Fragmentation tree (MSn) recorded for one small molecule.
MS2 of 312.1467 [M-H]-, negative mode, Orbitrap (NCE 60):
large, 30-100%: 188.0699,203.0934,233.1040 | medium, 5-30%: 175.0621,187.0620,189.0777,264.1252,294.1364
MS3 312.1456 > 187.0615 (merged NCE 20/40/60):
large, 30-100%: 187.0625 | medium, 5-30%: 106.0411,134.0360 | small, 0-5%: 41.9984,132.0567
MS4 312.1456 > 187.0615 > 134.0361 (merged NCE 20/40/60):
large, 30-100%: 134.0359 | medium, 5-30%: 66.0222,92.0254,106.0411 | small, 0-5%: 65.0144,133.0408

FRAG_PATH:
C16H18N5O2- -(C7H11NO)-> C9H7N4O- -(C3H3N)-> C6H4N3O-
Anyone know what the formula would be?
C16H19N5O2
Can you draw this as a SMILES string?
Cc1nc(N2CCOCC2)nc(C)c1NC(=O)c1ccncc1
